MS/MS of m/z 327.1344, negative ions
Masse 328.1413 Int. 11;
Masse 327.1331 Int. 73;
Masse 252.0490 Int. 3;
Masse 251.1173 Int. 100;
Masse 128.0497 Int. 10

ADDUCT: [M-H]-
NEUTRAL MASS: 328.1423
FORMULA: C18H20N2O4
PRECURSOR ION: C18H19N2O4-
RDBE: 10
SMILES: c12ncccc1cccc2C(=O)N1CCCC(COC)(C(=O)O)C1
NAME: 3-(methoxymethyl)-1-(quinoline-8-carbonyl)piperidine-3-carboxylic acid
INSTRUMENT: Bruker timsTOF Pro 2
COLLISION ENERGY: 20 eV
CCS: 237.7
